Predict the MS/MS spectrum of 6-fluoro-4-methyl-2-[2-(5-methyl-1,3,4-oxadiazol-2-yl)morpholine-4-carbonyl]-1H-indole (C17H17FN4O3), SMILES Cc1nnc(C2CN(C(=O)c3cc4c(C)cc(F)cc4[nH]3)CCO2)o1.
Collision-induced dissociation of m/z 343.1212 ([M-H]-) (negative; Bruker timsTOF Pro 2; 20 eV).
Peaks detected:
30-100%: [343.122 [C17H16FN4O3-] 217.079 [C12H10FN2O-] 192.047 83.025 [C3H3N2O-] 125.035 [C5H5N2O2-] 259.090 [C14H12FN2O2-]]
5-30%: [148.057 [C9H7FN-] 231.095 [C13H12FN2O-]]
0-5%: [215.101 [C13H12FN2-] 215.097]
CCS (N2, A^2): 178.9
